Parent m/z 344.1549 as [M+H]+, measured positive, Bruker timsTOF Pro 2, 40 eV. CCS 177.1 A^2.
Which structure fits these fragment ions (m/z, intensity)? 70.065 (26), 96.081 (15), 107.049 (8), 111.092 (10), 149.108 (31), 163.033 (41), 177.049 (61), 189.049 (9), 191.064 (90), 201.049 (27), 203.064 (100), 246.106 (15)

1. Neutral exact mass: 343.1467
2. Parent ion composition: C17H22N5OS+
3. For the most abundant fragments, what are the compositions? 203.064 C11H11N2S+, 201.049 C11H9N2S+, 191.064 C10H11N2S+, 177.049 C9H9N2S+, 163.033 C8H7N2S+
4. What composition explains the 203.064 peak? C11H11N2S+
5. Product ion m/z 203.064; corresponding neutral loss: C6H11N3O
6. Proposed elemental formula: C17H21N5OS
7. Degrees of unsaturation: 10
8. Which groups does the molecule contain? tertiary amine; aniline nitrogen; benzene ring; thiazole
9. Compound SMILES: CCc1nc(CN2CCCN(c3nc4ccccc4s3)CC2)no1
10. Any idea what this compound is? 2-{4-[(5-ethyl-1,2,4-oxadiazol-3-yl)methyl]-1,4-diazepan-1-yl}-1,3-benzothiazole
